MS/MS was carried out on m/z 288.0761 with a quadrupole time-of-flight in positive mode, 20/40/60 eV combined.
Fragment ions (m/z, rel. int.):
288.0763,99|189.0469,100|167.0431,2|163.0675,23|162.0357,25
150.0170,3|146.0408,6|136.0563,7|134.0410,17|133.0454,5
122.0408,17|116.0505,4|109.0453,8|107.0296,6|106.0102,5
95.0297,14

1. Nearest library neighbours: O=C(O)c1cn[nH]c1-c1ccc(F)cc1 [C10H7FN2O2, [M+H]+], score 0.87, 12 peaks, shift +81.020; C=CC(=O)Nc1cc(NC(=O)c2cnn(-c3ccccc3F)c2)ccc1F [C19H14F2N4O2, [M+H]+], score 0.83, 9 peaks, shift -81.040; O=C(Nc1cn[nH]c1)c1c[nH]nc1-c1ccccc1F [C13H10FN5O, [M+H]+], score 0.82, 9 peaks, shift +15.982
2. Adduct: [M+H]+
3. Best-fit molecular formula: C12H9F4N3O
4. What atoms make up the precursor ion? C12H10F4N3O+
5. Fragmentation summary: 189.0469 C10H6FN2O+; 109.0453 C7H6F+; 106.0102 C3H2F2NO+
6. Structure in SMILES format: O=C(NCC(F)(F)F)c1c[nH]nc1-c1ccc(F)cc1
7. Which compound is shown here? 3-(4-fluorophenyl)-N-(2,2,2-trifluoroethyl)-1H-pyrazole-4-carboxamide
